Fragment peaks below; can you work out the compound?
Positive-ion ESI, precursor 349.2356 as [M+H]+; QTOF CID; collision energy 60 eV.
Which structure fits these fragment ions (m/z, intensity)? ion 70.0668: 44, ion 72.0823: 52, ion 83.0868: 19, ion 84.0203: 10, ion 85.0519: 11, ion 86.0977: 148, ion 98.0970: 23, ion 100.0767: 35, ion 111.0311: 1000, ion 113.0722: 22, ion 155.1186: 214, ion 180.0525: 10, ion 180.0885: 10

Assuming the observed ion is [M+H]+, M is 349.2356 - 1.0073 = 348.2283 Da.
With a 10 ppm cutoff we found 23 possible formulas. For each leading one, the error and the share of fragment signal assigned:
C14H29FN6O3 -0.6 ppm, 99%
C15H33N4O3P -2.0 ppm, 100%
C16H33ClN4O2 -2.5 ppm, 99%
C17H28N6O2 +2.7 ppm, 100%
Result: C17H28N6O2 (+2.7 ppm, RDBE 7). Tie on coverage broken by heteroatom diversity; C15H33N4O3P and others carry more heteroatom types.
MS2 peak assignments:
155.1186 C8H15N2O+, loss of C9H14N4O
111.0311 C3H3N4O+, loss of C14H26N2O
100.0767 C5H10NO+, loss of C12H19N5O
86.0977 C5H12N+, loss of C12H17N5O2
72.0823 C4H10N+, loss of C13H19N5O2
70.0668 C4H8N+, loss of C13H21N5O2
Fragment-to-structure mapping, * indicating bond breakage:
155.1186 *N1CCCN(CCC)C(=O)C1
111.0311 *C(=O)Nc1ncn(*)n1
86.0977 *CCN(*)CCC
72.0823 *CN(*)CCC
Identity: N-(1-cyclohexyl-1H-1,2,4-triazol-3-yl)-3-oxo-4-propyl-1,4-diazepane-1-carboxamide, C17H28N6O2, structure CCCN1CCCN(C(=O)Nc2ncn(C3CCCCC3)n2)CC1=O.
Caveat: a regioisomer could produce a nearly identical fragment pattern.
